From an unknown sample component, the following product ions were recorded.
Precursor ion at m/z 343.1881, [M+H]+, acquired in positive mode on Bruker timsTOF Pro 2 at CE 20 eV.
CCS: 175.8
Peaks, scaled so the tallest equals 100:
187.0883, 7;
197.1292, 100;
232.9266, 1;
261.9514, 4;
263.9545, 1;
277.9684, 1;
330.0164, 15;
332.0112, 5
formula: C17H22N6O2
smiles: NC(=O)C1CCCN(C(=O)CCCn2nnc(-c3ccccc3)n2)C1
